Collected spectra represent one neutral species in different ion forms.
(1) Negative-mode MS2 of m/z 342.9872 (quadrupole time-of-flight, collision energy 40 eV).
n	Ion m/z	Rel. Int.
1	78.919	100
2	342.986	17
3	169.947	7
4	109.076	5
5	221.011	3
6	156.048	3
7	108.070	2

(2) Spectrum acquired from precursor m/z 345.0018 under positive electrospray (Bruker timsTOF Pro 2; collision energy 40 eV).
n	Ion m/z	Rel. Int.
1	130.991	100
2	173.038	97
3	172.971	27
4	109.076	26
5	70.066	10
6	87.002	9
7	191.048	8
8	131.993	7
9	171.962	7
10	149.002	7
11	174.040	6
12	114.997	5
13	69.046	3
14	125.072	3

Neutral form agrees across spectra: 343.9945 from 342.9872 as [M-H]-; 343.9945 from 345.0018 as [M+H]+.
Formula: C11H13BrN4O2S
Fragments: from the [M-H]- precursor, 169.947 C5H3BrN2-, 109.076 C6H9N2-, 78.919 Br-
Smiles: CC(C)n1cnc(S(=O)(=O)Nc2cc(Br)ccn2)c1
